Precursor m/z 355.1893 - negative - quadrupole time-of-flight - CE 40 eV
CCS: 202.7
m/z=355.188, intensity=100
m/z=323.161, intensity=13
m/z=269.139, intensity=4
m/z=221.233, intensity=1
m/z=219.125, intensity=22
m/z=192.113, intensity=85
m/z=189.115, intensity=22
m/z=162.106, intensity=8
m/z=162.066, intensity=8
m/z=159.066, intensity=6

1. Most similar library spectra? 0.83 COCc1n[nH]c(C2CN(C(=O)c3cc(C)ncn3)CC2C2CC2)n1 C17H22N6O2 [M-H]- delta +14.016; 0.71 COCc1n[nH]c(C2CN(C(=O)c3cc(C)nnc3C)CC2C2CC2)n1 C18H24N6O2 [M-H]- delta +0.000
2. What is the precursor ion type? [M-H]-
3. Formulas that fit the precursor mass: C18H24N6O2 (+1.4 ppm), C14H30ClFN4O3 (-6.9 ppm), C19H33O2PS (+7.5 ppm); 49 CHNOPSFCl formulas within 10 ppm
4. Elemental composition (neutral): C18H24N6O2
5. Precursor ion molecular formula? C18H23N6O2-
6. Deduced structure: COCc1n[nH]c(C2CN(C(=O)c3cc(C)nc(C)n3)CC2C2CC2)n1
